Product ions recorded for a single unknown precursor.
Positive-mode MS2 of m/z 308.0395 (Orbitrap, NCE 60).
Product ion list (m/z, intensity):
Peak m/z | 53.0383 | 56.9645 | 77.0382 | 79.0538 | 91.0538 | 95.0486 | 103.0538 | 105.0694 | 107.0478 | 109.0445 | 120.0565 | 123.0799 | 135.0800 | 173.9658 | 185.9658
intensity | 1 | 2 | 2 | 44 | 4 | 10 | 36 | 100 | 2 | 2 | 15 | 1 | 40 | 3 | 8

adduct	[M+H]+
formula	C13H14BrN3O
smiles	COc1cccc(CCNc2ncc(Br)cn2)c1
